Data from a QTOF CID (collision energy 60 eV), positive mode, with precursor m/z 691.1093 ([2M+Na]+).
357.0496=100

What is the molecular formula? C13H13F3N2O3S
